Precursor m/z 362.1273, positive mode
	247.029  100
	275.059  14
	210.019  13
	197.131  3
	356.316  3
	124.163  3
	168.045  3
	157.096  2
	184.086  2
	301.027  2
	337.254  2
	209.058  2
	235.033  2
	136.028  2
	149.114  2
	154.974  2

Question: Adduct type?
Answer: [M+H]+
Question: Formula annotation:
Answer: C18H20ClN3O3
Question: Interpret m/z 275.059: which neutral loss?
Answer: C4H9NO
Question: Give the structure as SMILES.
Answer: CC(C)NC(=O)c1ccc(Cl)cc1NC(=O)c1coc(C2CCC2)n1
Question: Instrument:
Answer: Bruker timsTOF Pro 2
Question: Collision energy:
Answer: stepped 20/40/60 eV
Question: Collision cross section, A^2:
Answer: 267.2
